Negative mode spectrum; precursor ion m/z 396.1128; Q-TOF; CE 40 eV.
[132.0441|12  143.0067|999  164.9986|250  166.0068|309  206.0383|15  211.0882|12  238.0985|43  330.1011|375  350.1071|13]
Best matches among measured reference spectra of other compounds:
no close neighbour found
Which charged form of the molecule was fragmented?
[M+HCOO]-
Which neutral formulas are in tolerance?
C17H19ClFN3O2 (-1.1 ppm), C10H18F5N5OS (-1.8 ppm), C20H18ClN3O (+2.2 ppm), C14H19F2NO7 (+4.7 ppm), C14H25NO5S2 (-8.0 ppm); 79 CHNOPSFCl formulas within 10 ppm
Which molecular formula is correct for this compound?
C17H19ClFN3O2
What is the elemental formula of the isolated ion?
C18H20ClFN3O4-
Which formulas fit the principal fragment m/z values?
330.1011 C17H17ClN3O2-; 166.0068 C8H5ClNO-; 143.0067 C7H5ClF-
Equivalents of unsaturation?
9
Translate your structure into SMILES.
Cc1nn(C)cc1C1OCCC1NC(=O)Cc1cccc(Cl)c1F
